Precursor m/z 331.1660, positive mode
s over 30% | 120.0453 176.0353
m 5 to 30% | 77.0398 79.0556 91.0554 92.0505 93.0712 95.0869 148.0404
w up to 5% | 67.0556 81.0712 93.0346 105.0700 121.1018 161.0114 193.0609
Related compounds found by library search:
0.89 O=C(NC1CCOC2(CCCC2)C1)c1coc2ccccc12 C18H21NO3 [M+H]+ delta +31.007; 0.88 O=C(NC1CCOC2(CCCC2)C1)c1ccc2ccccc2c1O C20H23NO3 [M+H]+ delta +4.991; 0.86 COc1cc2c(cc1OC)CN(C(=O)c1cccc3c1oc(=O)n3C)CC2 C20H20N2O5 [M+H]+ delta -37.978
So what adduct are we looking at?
[M+H]+
What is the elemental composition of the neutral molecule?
C18H22N2O4
Key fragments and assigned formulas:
176.0353 C9H6NO3+, 148.0404 C8H6NO2+, 120.0453 C7H6NO+, 95.0869 C7H11+, 93.0712 C7H9+, 92.0505 C6H6N+, 79.0556 C6H7+, 77.0398 C6H5+
Assigned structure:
Cn1c(=O)oc2c(C(=O)NC3CCOC4(CCCC4)C3)cccc21
Record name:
3-methyl-N-{6-oxaspiro[4.5]decan-9-yl}-2-oxo-2,3-dihydro-1,3-benzoxazole-7-carboxamide
MS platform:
Bruker timsTOF Pro 2
Which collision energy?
60 eV
CCS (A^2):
180.1
